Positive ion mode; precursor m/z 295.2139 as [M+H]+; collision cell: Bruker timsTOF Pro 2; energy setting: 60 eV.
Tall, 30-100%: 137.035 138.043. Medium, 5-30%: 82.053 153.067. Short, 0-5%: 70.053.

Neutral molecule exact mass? 294.2056
Product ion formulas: 153.067 C7H9N2O2+, 138.043 C6H6N2O2+, 137.035 C6H5N2O2+, 82.053 C4H6N2+
Ion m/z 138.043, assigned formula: C6H6N2O2+
What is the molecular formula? C15H26N4O2
double_bond_equivalents: 5
Detected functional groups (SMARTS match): amide; methoxy; tertiary amine; piperazine; pyrazole
Structure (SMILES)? COc1c(C(=O)N2CCN(C(C)(C)C)CC2)c(C)nn1C
